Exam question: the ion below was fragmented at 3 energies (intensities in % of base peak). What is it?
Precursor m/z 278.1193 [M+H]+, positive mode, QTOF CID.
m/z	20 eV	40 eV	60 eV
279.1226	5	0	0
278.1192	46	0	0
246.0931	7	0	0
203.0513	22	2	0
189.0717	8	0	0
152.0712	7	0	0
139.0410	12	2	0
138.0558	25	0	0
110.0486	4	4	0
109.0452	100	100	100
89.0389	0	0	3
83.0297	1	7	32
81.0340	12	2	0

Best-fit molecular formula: C15H16FNO3
Which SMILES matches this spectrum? COCc1ccc(C(=O)N(C)Cc2ccc(F)cc2)o1
